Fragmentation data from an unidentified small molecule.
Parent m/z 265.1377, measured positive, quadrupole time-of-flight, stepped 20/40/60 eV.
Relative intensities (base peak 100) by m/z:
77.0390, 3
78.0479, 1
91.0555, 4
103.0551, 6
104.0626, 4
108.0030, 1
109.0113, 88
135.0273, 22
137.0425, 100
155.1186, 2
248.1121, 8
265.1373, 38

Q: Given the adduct [M+H]+, what is the neutral mass? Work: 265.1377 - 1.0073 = 264.1304 Da.
We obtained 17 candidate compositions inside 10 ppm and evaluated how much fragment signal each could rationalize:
C14H20N2OS +3.0 ppm, 100%
C11H18F2N2O3 +7.1 ppm, 49%
C7H17FN8S +8.8 ppm, 100%
The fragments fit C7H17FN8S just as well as C14H20N2OS, but the true formula is C14H20N2OS (+3.0 ppm, RDBE 6).
Proposed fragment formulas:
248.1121 C14H18NOS+, loss of ammonia (H3N)
137.0425 C8H9S+, loss of C6H12N2O
135.0273 C8H7S+, loss of C6H14N2O
109.0113 C6H5S+, loss of C8H16N2O
91.0555 C7H7+, loss of C7H14N2OS
Fragment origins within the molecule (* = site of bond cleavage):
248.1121 *C(=O)C1CCN(CCSc2ccccc2)CC1
137.0425 *CCSc1ccccc1
135.0273 *CCSc1ccccc1
109.0113 *Sc1ccccc1
Structure: NC(=O)C1CCN(CCSc2ccccc2)CC1 (C14H20N2OS).
